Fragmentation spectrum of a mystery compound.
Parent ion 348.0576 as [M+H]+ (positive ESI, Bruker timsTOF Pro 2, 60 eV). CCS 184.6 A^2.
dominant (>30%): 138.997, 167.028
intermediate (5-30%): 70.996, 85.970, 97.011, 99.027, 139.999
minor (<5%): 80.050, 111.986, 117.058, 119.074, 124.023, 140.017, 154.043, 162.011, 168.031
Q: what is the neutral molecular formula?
C16H14ClN3O2S
What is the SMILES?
O=C(Nc1nc(C2CC2)cs1)C(=O)N1CCc2cc(Cl)ccc21
